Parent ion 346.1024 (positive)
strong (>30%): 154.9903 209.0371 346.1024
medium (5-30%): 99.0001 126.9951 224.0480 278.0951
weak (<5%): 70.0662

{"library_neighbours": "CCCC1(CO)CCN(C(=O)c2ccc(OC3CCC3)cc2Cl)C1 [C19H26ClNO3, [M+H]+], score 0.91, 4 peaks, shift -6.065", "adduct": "[M+H]+", "neutral_mass": "345.0943", "formula": "C16H18ClF2NO3", "name": "(3S)-1-(2-chloro-4-cyclobutoxybenzoyl)-3-(difluoromethoxy)pyrrolidine", "smiles": "O=C(c1ccc(OC2CCC2)cc1Cl)N1CCC(OC(F)F)C1", "instrument": "Bruker timsTOF Pro 2", "collision_energy": "stepped 20/40/60 eV", "ccs": "179.3"}
